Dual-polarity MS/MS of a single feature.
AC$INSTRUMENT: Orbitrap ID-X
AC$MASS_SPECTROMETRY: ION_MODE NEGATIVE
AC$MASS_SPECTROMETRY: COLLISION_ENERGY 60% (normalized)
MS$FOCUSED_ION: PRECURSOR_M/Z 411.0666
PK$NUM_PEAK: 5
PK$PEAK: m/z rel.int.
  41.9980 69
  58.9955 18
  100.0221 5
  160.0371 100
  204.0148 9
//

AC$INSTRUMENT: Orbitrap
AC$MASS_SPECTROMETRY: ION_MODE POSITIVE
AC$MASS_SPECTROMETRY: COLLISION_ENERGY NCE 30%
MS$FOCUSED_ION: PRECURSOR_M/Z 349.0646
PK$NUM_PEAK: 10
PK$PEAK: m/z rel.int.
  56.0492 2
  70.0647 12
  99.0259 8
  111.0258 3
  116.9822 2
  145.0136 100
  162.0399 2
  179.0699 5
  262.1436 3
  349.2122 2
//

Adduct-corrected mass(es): 366.0684 from 411.0666 as [M+HCOO]-; 366.0679 from 349.0646 as [M+H-H2O]+.
{"formula": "C14H17F3N2O2S2", "fragments": "from the [M+H-H2O]+ precursor, 145.0136 C6H9S2+; 111.0258 C6H7S+; 99.0259 C5H7S+; 70.0647 C4H8N+", "smiles": "O=C(NCC1(O)CSCCSC1)Nc1ccc(C(F)(F)F)cc1"}
